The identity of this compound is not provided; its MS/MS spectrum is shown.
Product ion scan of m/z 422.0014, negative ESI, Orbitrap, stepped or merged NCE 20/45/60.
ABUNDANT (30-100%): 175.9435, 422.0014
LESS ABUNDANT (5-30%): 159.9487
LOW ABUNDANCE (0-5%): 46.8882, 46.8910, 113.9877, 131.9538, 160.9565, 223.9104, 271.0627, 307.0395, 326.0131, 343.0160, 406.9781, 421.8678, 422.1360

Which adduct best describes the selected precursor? [M-H]-
Key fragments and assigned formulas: 223.9104 C6H2Cl2O3S-; 160.9565 C6H3Cl2O-
Q: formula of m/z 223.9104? C6H2Cl2O3S-
What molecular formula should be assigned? C19H15Cl2NO4S
What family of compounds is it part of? Biphenyls and derivatives
Inferred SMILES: COc1ccc(-c2ccccc2)cc1NS(=O)(=O)c1cc(Cl)cc(Cl)c1O
